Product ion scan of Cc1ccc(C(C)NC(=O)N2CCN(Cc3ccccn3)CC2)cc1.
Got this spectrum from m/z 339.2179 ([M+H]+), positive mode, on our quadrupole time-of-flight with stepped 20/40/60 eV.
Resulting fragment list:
<peaks>
{91.0549, 0.04} C7H7+
{92.0500, 0.04} C6H6N+
{99.0923, 0.09} C5H11N2+
{117.0707, 0.03} C9H9+
{119.0862, 0.17} C9H11+
{135.0925, 0.10} C8H11N2+
{176.1190, 0.02} C10H14N3+
{178.1346, 1.00} C10H16N3+
{221.1402, 0.02} C11H17N4O+
</peaks>
Ion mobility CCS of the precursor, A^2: 171.1
